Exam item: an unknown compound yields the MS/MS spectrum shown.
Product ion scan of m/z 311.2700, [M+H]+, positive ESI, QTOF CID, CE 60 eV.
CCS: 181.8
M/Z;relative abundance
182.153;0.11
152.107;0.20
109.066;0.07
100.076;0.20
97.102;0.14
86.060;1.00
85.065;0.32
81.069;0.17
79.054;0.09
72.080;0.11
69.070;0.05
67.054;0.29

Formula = C18H34N2O2
Smiles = CN(C)CCN(CC1CCCCC1)C(=O)CC1(O)CCCC1
